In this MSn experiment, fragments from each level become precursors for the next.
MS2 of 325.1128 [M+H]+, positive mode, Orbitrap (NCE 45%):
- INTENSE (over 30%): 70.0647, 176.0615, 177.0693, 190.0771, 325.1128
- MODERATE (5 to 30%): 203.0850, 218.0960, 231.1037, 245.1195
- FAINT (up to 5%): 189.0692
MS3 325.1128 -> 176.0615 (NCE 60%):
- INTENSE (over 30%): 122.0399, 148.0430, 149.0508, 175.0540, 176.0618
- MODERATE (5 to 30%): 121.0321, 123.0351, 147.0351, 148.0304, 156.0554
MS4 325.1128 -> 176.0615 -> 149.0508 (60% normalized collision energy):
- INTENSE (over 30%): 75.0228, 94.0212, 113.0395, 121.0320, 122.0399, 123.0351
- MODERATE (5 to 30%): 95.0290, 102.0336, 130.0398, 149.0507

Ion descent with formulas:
C14H18FN4O2S+ -(C5H11NO2S)-> C9H7FN3+ -(CHN)-> C8H6FN2+
Best-fit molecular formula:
C14H17FN4O2S
Common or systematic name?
N-[1-(6-fluoroquinazolin-4-yl)pyrrolidin-3-yl]-N-methylmethanesulfonamide
Which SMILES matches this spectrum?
CN(C1CCN(c2ncnc3ccc(F)cc23)C1)S(C)(=O)=O
